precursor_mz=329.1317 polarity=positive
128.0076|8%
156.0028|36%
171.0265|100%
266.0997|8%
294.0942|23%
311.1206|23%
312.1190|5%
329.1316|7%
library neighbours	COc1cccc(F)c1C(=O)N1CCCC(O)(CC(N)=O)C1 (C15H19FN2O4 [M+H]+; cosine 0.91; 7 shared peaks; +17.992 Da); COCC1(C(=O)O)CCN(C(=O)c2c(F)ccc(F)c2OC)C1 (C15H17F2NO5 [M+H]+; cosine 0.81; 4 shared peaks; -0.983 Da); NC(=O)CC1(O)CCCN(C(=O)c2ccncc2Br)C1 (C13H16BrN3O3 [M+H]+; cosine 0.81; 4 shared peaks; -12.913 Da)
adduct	[M+H]+
formula	C15H18F2N2O4
fragments	311.1206 C15H17F2N2O3+, 294.0942 C15H14F2NO3+, 266.0997 C14H14F2NO2+, 171.0265 C8H5F2O2+, 156.0028 C7H2F2O2+, 128.0076 C6H2F2O+
smiles	COc1c(F)ccc(F)c1C(=O)N1CCCC(O)(CC(N)=O)C1
instrument	Bruker timsTOF Pro 2
collision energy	20/40/60 eV combined
ccs	166.5
